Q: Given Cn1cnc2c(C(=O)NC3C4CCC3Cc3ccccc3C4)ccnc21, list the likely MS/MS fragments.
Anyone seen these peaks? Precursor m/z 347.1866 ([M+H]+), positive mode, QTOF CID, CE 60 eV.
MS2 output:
91.0547 / 0.17 <C7H7+>
115.0547 / 0.13 <C9H7+>
117.0703 / 0.20 <C9H9+>
127.0545 / 0.14 <C10H7+>
128.0623 / 0.43 <C10H8+>
129.0700 / 0.74 <C10H9+>
132.0560 / 1.00 <C7H6N3+>
160.0508 / 0.20 <C8H6N3O+>
CCS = 188.1
